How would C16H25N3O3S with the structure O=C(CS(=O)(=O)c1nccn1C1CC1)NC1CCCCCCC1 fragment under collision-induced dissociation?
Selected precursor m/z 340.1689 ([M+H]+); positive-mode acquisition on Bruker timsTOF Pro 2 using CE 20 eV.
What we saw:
strong, 30-100%:
213.0333, 230.0600, 340.1696
medium, 5-30%:
128.1436
weak, 0-5%:
109.0761, 111.1172, 215.0302, 232.0573
